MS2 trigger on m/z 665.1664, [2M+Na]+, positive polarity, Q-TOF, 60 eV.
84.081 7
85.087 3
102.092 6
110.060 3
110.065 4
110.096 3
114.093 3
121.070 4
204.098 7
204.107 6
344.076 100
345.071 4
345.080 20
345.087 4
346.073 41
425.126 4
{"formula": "C15H16ClN3O3", "fragments": "102.092 C5H12NO+; 84.081 C5H10N+", "smiles": "O=C(c1ccn(-c2cccc(Cl)c2)n1)N1CC(O)CC1CO"}
